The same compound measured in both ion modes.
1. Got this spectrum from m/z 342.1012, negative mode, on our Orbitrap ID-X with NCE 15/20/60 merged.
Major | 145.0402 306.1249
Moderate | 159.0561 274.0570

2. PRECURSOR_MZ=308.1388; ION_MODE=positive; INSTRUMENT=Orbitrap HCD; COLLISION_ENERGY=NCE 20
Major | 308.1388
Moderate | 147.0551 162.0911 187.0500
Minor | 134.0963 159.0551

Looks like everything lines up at 307.1318 from 342.1012 as [M+Cl]-, 307.1315 from 308.1388 as [M+H]+ neutral.
FORMULA	C18H17N3O2
FRAGMENTS	from the [M+Cl]- precursor, 306.1249 C18H16N3O2-, 159.0561 C9H7N2O-, 145.0402 C8H5N2O-
SMILES	Cc1ccc(C)c(NC(=O)Cn2cnc3ccccc3c2=O)c1
NAME	N-(2,5-dimethylphenyl)-2-(4-oxo-3(4H)-quinazolinyl)acetamide
